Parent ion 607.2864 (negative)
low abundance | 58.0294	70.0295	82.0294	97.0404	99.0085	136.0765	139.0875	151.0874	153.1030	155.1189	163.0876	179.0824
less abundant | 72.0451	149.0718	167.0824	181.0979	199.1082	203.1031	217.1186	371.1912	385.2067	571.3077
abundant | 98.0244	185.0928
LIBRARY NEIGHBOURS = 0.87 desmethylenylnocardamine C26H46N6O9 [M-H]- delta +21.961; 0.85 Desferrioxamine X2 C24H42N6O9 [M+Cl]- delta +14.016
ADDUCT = [M+Cl]-
FORMULA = C25H44N6O9
FRAGMENTS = 571.3077 C25H43N6O9-
CLASS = Phenylpropanoids and polyketides > Macrolactams
NP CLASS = Amino acids and Peptides > Oligopeptides > Cyclic peptides
SMILES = C1CC(=O)NCCCCN(O)C(=O)CCC(=O)NCCCCCN(O)C(=O)CCC(=O)NCCCCN(O)C1=O
NAME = Desferrioxamine X1
REPORTED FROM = Streptomyces olivaceus
INSTRUMENT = Orbitrap ID-X
COLLISION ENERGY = merged NCE 20/30/60
